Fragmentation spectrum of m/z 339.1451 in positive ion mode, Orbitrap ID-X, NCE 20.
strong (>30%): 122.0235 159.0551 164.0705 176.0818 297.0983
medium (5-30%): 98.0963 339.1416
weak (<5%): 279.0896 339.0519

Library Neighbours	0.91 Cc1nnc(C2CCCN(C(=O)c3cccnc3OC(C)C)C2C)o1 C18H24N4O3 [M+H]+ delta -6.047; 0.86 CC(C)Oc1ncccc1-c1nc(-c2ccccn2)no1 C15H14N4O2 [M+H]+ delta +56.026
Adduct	[M+H]+
Formula	C18H18N4O3
Fragments	297.0983 C15H13N4O3+, 176.0818 C9H10N3O+, 122.0235 C6H4NO2+
Smiles	n1cc(C(=O)NCc2nccnc2-c2ccco2)ccc1OC(C)C
